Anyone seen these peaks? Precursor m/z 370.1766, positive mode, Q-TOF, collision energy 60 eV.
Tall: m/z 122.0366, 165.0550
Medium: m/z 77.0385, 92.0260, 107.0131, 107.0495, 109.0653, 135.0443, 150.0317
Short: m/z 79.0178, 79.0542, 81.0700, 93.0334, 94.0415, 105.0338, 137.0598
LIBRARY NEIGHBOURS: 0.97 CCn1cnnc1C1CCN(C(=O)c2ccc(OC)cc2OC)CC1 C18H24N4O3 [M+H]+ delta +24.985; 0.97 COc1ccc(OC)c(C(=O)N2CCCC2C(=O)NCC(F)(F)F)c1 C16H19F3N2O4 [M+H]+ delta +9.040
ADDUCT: [M+H]+
FORMULA: C20H23N3O4
DIAGNOSTIC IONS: 135.0443 = methylenedioxybenzyl or methoxybenzoyl; 105.0338 = benzoyl; 77.0385 = phenyl
GROUPS: amide, methoxy, benzene ring, pyridine, pyrrolidine
SMILES: COc1ccc(C(=O)N2CCCC2C(=O)NCc2cccnc2)c(OC)c1
